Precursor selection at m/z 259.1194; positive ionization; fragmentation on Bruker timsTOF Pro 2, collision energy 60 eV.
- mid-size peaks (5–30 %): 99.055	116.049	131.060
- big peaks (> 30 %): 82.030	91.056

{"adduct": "[M+H]+", "formula": "C13H14N4O2", "smiles": "Cc1ccc(-c2noc(C3(NC(N)=O)CC3)n2)cc1"}
